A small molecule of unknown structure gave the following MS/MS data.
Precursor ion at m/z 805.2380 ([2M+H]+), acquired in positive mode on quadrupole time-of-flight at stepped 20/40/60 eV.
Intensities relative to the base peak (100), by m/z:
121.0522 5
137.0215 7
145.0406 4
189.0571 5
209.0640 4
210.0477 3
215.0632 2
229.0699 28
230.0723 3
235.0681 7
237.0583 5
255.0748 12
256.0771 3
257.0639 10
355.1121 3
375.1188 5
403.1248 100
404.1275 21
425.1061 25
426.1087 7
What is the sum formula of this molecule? C17H13F3N8O
Which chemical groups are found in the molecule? benzene ring; pyrrolidine; trifluoromethyl
Best-matching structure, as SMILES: FC(F)(F)C1(c2nc(-c3ccccc3)no2)CCN(c2nccn3nnnc23)C1
Library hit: 3-phenyl-5-(1-{[1,2,3,4]tetrazolo[1,5-a]pyrazin-8-yl}-3-(trifluoromethyl)pyrrolidin-3-yl)-1,2,4-oxadiazole
